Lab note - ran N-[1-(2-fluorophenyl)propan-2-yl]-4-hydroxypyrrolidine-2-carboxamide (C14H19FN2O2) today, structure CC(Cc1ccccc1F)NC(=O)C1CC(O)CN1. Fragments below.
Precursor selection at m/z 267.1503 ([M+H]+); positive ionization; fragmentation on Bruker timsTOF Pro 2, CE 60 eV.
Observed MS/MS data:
High (over 30%): [86.061 [C4H8NO+]; 109.045 [C7H6F+]]
Mid (5 to 30%): [68.050 [C4H6N+]; 83.030]
Low (up to 5%): [89.039 [C7H5+]]
CCS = 159.3
